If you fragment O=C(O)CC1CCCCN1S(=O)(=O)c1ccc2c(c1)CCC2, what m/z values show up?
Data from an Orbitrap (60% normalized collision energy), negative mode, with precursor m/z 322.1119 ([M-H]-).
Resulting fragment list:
Peak,mz,rel. int. %,assignment
1,63.9625,67,O2S-
2,64.9704,65,HO2S-
3,79.9814,3,H2NO2S-
4,91.9814,3,CH2NO2S-
5,130.0666,3,
6,131.0744,3,
7,132.0823,26,
8,133.0664,5,
9,162.0599,6,C6H12NO2S-
10,181.0333,100,C9H9O2S-
11,196.0442,71,C9H10NO2S-
12,278.1226,19,C15H20NO2S-
